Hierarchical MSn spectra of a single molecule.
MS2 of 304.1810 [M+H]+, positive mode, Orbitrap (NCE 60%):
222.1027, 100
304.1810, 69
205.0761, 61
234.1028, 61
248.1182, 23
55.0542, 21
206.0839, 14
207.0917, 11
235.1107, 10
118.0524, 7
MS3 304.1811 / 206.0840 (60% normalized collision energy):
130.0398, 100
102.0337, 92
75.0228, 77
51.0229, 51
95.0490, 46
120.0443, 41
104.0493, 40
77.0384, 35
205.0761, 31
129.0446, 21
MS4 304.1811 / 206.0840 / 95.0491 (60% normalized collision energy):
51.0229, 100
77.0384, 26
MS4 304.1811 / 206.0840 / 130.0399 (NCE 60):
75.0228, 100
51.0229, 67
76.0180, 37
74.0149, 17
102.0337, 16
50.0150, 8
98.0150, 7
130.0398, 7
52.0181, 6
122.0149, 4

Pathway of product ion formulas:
C20H22N3+, minus C6H12N gives C14H10N2+
Chemical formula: C20H21N3
In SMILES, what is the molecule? CC1CCCCN1c1nc(-c2ccccc2)nc2ccccc12
Name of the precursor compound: 4-(2-methylpiperidin-1-yl)-2-phenylquinazoline
